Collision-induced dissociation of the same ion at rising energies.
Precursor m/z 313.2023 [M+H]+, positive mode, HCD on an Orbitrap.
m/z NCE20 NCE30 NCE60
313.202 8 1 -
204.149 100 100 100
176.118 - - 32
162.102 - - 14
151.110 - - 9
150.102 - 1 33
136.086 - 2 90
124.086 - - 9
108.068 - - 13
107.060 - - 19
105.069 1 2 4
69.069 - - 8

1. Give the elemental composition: C18H24N4O
2. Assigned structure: Cc1cc(N2CCC(COc3ccncc3C)CC2)nc(C)n1
